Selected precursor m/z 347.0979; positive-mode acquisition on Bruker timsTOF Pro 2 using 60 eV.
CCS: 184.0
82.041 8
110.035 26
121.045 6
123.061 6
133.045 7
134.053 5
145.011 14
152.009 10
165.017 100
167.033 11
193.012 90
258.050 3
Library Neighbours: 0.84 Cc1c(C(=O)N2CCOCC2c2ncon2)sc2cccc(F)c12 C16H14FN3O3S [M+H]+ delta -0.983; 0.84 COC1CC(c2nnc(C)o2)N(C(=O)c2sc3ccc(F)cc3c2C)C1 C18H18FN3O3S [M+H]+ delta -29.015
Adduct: [M+H]+
Candidate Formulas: C16H15FN4O2S (+1.9 ppm), C12H23FO6S2 (-4.0 ppm), C13H14ClF3N6 (-4.1 ppm), C9H15F4N6O2P (-6.9 ppm), C13H25ClFO3PS (-8.2 ppm); 103 CHNOPSFCl formulas within 10 ppm
Formula: C16H15FN4O2S
Fragments: 193.012 C10H6FOS+, 167.033 C9H8FS+, 165.017 C9H6FS+, 145.011 C9H5S+, 110.035 C4H4N3O+
Smiles: Cc1c(C(=O)Nc2ccn(CCC(N)=O)n2)sc2cc(F)ccc12
